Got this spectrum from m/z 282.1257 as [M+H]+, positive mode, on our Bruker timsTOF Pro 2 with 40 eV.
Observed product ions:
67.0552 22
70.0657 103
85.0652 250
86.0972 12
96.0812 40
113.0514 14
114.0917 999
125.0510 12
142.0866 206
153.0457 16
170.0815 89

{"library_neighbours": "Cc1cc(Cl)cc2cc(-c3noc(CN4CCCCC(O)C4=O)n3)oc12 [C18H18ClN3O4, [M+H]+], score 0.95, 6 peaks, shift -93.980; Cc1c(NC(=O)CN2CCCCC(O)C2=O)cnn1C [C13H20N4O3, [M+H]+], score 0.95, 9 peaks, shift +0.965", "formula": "C13H16FN3O3", "name": "N-(5-fluoropyridin-2-yl)-2-(3-hydroxy-2-oxoazepan-1-yl)acetamide", "smiles": "O=C(CN1CCCCC(O)C1=O)Nc1ccc(F)cn1"}
